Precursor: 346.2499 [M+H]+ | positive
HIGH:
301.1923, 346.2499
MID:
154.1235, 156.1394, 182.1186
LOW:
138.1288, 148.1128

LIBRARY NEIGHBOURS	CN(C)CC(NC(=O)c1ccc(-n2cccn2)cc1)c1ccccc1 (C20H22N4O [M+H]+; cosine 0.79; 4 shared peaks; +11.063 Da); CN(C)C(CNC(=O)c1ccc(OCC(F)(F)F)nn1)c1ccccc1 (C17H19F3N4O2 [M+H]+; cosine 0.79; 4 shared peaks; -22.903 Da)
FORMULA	C20H31N3O2
FRAGMENTS	301.1923 C18H25N2O2+; 182.1186 C10H16NO2+; 154.1235 C9H16NO+
GROUPS	tertiary amine, urea, benzene ring, piperidine
SMILES	c1cc(CN(C)C)ccc1CNC(=O)N1CCC(C2CCCO2)CC1
INSTRUMENT	Bruker timsTOF Pro 2
COLLISION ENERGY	20 eV
CCS	175.3
